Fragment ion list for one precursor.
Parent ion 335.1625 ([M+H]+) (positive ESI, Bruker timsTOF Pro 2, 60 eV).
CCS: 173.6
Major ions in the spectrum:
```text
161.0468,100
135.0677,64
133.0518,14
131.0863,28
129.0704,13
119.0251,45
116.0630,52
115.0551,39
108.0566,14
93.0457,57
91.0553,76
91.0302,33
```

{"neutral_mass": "334.1542", "precursor_ion": "C18H19N6O+", "diagnostic_ions": "91.0553 = benzyl/tropylium", "formula": "C18H18N6O", "rdbe": "13", "groups": "urea, benzene ring, pyridine", "smiles": "c1ccc(NC(=O)NCc2ccc(C3CC3)cc2)c(-n2cncn2)n1"}
